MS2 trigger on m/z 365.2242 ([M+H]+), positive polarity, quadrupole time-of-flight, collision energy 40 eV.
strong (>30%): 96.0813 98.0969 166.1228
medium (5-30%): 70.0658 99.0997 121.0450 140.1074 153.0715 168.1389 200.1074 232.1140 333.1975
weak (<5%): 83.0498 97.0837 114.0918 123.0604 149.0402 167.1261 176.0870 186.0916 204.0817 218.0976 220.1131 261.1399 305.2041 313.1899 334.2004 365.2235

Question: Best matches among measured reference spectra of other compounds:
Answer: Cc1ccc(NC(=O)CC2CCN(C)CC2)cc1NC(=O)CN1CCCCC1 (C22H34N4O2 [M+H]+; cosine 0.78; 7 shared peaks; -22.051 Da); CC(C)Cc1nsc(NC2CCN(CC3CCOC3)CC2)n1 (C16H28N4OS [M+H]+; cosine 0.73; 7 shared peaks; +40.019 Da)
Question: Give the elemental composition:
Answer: C20H29FN2O3
Question: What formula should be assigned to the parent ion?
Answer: C20H30FN2O3+
Question: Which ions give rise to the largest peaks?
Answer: 333.1975 C19H26FN2O2+; 166.1228 C10H16NO+; 153.0715 C9H10FO+; 140.1074 C8H14NO+; 121.0450 C8H6F+; 98.0969 C6H12N+; 96.0813 C6H10N+; 70.0658 C4H8N+
Question: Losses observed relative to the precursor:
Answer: CH4O (methanol) to 333.1975
Question: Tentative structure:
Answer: COC(C)(C(=O)NC1CCN(CC2CCOC2)CC1)c1ccccc1F
